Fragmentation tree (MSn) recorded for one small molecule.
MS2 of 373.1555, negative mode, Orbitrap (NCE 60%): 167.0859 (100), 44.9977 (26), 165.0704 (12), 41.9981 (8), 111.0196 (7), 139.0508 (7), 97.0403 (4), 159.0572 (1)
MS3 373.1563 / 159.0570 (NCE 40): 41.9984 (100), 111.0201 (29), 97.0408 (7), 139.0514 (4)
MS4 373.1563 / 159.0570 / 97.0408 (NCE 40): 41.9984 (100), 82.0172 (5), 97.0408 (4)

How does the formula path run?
C20H22FN2O4-, minus C14H14O2 gives C6H8FN2O2-, minus C2H3FO gives C4H5N2O-
Q: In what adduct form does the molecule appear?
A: [M+HCOO]-
Q: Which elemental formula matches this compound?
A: C19H21FN2O2
Q: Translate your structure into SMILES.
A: CC(NC(=O)C(c1ccccc1)c1ccccc1)C(=O)NCCF
